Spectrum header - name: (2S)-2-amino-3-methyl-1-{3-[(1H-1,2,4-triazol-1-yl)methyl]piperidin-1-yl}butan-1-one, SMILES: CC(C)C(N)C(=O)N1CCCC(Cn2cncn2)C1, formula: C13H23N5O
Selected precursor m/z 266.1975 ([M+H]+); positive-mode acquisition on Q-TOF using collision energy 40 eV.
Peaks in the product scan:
| M/Z | rel_int |
| --- | --- |
| 72.082 | 18 |
| 84.057 | 2 |
| 98.098 | 99 |
| 126.093 | 2 |
| 167.130 | 100 |
